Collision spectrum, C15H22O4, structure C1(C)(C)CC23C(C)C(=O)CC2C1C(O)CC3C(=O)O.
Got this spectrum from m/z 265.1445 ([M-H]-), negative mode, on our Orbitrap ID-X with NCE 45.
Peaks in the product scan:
43.019	16	C2H3O-
57.034	69	C3H5O-
99.081	26	C6H11O-
101.024	36	C4H5O3-
147.081	16	C10H11O-
163.113	93	C11H15O-
165.128	37	C11H17O-
177.128	14	C12H17O-
191.144	15	C13H19O-
203.143	61	C14H19O-
221.154	17	C14H21O2-
265.143	100	C15H21O4-
